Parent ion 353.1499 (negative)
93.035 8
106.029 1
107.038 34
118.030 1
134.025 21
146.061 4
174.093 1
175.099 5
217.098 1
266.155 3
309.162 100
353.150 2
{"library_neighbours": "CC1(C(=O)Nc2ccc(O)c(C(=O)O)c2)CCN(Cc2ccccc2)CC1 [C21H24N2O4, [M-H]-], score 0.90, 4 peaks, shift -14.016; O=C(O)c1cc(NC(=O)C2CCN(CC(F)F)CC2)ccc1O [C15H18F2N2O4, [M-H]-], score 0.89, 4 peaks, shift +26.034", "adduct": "[M-H]-", "neutral_mass": "354.1580", "formula": "C20H22N2O4", "fragments": "309.162 C19H21N2O2-; 134.025 C7H4NO2-; 107.038 C6H5NO-", "groups": "carboxylic acid, amide, phenol, tertiary amine, benzene ring, piperidine", "smiles": "O=C(O)c1cc(NC(=O)C2CCCCN2Cc2ccccc2)ccc1O", "instrument": "Bruker timsTOF Pro 2", "collision_energy": "40 eV", "ccs": "260.6"}
